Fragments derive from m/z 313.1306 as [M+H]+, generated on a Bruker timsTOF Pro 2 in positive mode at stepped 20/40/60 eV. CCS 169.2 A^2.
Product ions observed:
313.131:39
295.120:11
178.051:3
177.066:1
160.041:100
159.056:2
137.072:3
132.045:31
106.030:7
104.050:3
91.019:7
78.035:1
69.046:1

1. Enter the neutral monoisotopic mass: 312.1222
2. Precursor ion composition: C16H17N4O3+
3. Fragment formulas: 295.120 C16H15N4O2+; 160.041 C9H6NO2+; 132.045 C8H6NO+; 106.030 C6H4NO+
4. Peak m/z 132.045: C8H6NO+
5. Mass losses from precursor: H2O (water) to 295.120
6. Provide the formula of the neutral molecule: C16H16N4O3
7. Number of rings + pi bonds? 11
8. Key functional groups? amide; alcohol; benzene ring; pyrazole
9. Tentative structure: Cc1nc2c(C(=O)NC3CC(O)C3n3cccn3)cccc2o1
